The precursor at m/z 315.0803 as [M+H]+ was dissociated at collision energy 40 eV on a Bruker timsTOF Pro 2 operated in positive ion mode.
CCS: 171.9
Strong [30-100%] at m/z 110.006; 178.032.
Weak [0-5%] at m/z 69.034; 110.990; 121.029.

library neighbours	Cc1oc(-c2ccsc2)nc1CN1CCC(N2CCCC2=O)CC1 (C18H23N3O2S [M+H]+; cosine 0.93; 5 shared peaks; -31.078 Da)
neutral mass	314.0725
formula	C16H14N2O3S
rdbe	11
groups	amide; benzene ring; thiophene
smiles	Cc1oc(-c2ccsc2)nc1COc1ccc(C(N)=O)cc1
